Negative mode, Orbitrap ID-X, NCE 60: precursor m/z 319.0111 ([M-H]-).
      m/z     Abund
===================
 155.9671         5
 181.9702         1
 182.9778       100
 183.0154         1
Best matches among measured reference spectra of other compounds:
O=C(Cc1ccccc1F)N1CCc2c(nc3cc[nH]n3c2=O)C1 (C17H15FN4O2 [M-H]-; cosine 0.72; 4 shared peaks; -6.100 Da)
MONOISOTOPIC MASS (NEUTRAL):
320.0186
Which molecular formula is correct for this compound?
C15H10ClFN2OS
Please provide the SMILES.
O=C(Cc1ccc(F)cc1)Nc1nc2c(Cl)cccc2s1
